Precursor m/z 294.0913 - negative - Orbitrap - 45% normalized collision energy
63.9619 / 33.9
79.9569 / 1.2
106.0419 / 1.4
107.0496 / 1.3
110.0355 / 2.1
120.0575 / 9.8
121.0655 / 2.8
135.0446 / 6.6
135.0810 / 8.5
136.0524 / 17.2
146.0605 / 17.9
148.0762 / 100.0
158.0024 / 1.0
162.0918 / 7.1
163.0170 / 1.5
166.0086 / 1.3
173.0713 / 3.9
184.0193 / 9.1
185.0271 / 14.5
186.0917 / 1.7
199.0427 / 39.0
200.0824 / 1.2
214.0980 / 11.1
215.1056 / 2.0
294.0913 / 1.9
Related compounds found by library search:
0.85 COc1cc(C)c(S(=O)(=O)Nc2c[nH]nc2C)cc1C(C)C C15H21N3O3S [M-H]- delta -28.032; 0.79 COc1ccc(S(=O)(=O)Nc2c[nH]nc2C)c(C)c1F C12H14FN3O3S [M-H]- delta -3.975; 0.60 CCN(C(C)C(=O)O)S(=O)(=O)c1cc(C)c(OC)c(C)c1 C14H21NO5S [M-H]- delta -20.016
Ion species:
[M-H]-
What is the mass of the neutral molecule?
295.0991
State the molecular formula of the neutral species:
C13H17N3O3S
Which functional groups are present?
methoxy; sulfonamide; benzene ring; pyrazole
Candidate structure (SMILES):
COc1cc(C)c(S(=O)(=O)Nc2cn[nH]c2C)cc1C
